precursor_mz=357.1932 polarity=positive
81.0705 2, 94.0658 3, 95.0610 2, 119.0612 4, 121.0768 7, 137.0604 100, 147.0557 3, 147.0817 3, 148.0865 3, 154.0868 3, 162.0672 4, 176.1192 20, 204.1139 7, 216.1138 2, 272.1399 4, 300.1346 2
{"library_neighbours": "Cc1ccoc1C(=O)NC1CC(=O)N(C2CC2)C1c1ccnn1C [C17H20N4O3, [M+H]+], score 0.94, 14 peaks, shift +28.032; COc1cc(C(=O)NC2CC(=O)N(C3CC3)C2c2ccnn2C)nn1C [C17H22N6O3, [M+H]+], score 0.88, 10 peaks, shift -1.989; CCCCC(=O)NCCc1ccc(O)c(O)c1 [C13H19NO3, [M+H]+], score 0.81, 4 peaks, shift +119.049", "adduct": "[M+H]+", "formula": "C19H24N4O3", "rdbe": "10", "smiles": "CCc1oc(C(=O)NC2CC(=O)N(C3CC3)C2c2ccnn2C)cc1C", "instrument": "Bruker timsTOF Pro 2", "collision_energy": "40 eV", "ccs": "194.5"}
